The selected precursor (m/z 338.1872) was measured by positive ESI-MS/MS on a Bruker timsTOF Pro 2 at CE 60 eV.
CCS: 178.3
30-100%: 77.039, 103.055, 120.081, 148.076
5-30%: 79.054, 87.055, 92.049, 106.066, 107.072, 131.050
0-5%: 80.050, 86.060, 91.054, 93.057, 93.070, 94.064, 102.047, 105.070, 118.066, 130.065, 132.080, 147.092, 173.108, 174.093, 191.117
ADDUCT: [M+H]+
NEUTRAL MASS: 337.1790
PRECURSOR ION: C20H24N3O2+
FRAGMENTS: 148.076 C9H10NO+; 131.050 C9H7O+; 120.081 C8H10N+; 107.072 C7H9N+; 106.066 C7H8N+; 103.055 C8H7+; 92.049 C6H6N+; 77.039 C6H5+
DIAGNOSTIC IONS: 91.054 = benzyl/tropylium; 77.039 = phenyl
FORMULA: C20H23N3O2
RDBE: 11
GROUPS: amide; lactam; benzene ring; pyridine
SMILES: c1ccc(C2CC(=O)NCCN2C(=O)CCc2cncc(C)c2)cc1
